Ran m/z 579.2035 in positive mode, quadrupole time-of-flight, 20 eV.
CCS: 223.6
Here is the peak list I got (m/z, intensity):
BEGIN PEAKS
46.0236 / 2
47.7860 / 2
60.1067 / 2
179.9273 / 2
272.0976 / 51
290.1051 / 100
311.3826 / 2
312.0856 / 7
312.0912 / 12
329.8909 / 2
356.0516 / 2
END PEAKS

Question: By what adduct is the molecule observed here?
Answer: [2M+H]+
Question: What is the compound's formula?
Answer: C12H19NO5S
Question: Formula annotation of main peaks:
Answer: 290.1051 C12H20NO5S+
